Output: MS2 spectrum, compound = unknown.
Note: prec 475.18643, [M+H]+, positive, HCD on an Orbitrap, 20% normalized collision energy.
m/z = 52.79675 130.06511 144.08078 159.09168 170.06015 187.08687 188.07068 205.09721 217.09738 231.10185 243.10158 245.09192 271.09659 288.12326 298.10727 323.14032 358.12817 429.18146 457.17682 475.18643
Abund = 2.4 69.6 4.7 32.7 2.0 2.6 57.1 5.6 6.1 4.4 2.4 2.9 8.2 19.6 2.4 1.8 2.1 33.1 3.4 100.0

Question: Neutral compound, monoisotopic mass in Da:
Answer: 474.1791
Question: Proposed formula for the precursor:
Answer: C27H27N2O6+
Question: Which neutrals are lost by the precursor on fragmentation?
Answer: CH2O2 (formic acid (or H2O + CO)) to 429.18146
Question: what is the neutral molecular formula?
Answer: C27H26N2O6
Question: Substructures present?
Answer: carboxylic acid, amide, benzene ring, indole
Question: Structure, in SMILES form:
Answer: Cc1cc(OCC(=O)NC(Cc2c[nH]c3ccccc23)C(=O)O)c2c3c(c(=O)oc2c1)CCCC3
Question: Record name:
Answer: EiM07-17269
